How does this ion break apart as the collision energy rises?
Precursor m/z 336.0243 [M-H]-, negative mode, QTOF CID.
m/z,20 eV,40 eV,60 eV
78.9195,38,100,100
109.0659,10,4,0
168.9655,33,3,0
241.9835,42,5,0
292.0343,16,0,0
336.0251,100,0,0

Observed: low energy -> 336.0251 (C15H15BrNO3-) base peak; high energy -> 78.9195 (Br-) base peak.
Q: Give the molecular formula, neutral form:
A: C15H16BrNO3
Q: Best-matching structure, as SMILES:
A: O=C(O)CN(Cc1cccc(Br)c1)C(=O)C1CC=CC1
